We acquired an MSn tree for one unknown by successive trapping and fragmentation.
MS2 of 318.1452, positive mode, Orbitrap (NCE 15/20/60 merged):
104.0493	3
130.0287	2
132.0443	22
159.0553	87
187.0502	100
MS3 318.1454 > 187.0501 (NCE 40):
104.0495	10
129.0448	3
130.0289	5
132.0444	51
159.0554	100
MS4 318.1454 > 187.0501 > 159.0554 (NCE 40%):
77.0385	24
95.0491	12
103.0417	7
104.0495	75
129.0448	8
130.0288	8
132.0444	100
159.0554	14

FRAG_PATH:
C16H20N3O4+ -(C6H13NO2)-> C10H7N2O2+ -(CO)-> C9H7N2O+
1. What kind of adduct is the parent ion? [M+H]+
2. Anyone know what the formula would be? C16H19N3O4
3. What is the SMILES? CC(C)CC(NC(=O)Cn1ncc2ccccc2c1=O)C(=O)O
